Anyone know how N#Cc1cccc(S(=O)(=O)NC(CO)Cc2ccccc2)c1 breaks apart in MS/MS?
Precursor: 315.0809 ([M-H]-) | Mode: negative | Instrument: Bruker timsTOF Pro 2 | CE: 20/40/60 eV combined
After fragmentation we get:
**Intense (over 30%)** 315.081 / 181.008 / 102.034
**Moderate (5 to 30%)** 223.018 / 165.997 / 118.030 / 117.046
CCS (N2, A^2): 168.7
